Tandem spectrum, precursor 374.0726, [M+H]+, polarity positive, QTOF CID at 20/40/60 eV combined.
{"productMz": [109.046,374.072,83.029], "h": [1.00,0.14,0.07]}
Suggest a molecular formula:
C16H12FN5O3S
What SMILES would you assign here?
O=C(NCc1ccccc1F)c1nc2n(n1)-c1ccccc1S(=O)(=O)N2
